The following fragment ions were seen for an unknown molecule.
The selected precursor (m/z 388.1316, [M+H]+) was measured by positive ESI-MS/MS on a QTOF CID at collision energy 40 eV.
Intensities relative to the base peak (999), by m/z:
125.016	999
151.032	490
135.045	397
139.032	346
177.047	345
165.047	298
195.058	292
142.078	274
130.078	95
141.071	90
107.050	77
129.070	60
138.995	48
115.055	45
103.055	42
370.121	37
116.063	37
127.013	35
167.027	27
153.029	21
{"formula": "C21H22ClNO4", "smiles": "C(=O)(O)c1ccc(CN(C)C(=O)C2(c3ccccc3Cl)CCOCC2)cc1"}
